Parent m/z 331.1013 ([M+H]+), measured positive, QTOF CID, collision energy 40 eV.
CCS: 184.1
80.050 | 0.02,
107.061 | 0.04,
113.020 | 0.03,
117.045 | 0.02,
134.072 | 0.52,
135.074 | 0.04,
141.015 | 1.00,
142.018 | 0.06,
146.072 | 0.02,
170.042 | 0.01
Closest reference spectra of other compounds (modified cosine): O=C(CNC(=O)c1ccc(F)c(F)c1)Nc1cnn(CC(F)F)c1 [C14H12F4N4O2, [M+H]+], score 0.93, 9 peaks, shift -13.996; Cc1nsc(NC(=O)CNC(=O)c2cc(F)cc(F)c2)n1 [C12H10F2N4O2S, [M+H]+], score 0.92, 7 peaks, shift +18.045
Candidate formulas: C14H17F2N2O3P (-1.4 ppm), C10H17ClF6N2O (+2.0 ppm), C16H12F2N4O2 (+3.6 ppm); 74 CHNOPSFCl formulas within 10 ppm
Deduce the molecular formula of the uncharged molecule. C16H12F2N4O2
Fragment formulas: 141.015 C7H3F2O+; 134.072 C7H8N3+
Structure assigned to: 2-[(2,4-difluorophenyl)formamido]-N-(2H-indazol-6-yl)acetamide
Putative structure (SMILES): O=C(CNC(=O)c1ccc(F)cc1F)Nc1ccc2c[nH]nc2c1
